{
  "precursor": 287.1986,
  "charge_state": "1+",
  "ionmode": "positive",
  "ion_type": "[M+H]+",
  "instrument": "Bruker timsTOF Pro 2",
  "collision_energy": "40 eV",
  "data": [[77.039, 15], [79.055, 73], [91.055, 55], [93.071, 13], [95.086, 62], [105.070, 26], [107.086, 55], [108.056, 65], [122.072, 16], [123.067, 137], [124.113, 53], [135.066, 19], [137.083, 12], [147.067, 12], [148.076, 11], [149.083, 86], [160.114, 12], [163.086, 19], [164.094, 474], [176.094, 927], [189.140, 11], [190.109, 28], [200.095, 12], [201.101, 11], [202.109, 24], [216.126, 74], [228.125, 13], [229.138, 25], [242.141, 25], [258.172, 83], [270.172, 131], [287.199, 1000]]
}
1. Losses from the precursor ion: H3N (ammonia) to 270.172
2. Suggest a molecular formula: C15H22N6
3. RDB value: 8
4. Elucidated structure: C12CCCC1(CN)CN(c1cc(C)nc3nc(C)nn13)C2
